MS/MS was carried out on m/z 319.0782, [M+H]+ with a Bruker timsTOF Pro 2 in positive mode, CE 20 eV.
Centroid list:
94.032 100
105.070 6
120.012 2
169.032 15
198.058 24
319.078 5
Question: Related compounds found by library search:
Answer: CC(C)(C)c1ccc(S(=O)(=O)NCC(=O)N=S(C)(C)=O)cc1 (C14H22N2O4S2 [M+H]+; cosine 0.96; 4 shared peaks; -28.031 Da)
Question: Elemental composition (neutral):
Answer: C12H18N2O4S2
Question: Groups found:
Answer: sulfonamide; benzene ring
Question: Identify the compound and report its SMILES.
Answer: CCc1ccccc1S(=O)(=O)NCC(=O)N=S(C)(C)=O
